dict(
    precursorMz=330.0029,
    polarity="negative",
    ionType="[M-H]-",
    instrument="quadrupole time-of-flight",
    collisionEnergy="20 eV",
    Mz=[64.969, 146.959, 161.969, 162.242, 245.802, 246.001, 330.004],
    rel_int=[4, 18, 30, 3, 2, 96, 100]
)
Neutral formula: C13H14ClNO3S2. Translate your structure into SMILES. C(NS(=O)(=O)c1ccsc1)c1ccc(Cl)cc1OCC.
